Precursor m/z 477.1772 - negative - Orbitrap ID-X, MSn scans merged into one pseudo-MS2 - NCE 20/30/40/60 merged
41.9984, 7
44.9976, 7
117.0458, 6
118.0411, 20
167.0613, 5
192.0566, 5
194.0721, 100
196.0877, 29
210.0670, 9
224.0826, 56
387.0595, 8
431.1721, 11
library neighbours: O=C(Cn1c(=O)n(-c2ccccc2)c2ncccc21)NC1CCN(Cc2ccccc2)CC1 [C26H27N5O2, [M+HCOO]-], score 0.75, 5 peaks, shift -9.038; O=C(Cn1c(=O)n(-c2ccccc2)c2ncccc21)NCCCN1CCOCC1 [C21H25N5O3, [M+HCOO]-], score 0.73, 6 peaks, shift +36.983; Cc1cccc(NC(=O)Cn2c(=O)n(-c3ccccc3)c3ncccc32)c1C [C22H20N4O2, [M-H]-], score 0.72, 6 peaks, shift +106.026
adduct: [M+HCOO]-
formula: C24H24N4O4
diagnostic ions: 41.9984 = cyanate
smiles: c12ncccc1n(CC(=O)NC(C)c1ccc(OC)c(OC)c1)c(=O)n2-c1ccccc1
name: N-[1-(3,4-DIMETHOXYPHENYL)ETHYL]-2-{2-OXO-3-PHENYL-1H,2H,3H-IMIDAZO[4,5-B]PYRIDIN-1-YL}ACETAMIDE
